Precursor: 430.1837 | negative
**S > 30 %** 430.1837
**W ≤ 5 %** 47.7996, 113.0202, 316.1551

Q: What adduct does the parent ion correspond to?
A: [M-H]-
Q: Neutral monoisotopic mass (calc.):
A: 431.1908
Q: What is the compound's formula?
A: C24H27F2NO4
Q: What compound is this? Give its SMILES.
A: CC1=C(C(=O)OCC2CCCO2)C(c2ccc(F)c(F)c2)C2=C(CC(C)(C)CC2=O)N1
Q: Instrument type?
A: Orbitrap ID-X
Q: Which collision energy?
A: NCE 20%
